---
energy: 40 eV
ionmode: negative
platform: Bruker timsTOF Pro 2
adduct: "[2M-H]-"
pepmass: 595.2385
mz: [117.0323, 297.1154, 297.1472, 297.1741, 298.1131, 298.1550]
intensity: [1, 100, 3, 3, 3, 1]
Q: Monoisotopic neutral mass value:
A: 298.1230
Q: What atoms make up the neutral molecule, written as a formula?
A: C16H15FN4O
Q: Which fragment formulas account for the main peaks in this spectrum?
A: 297.1154 C16H14FN4O-
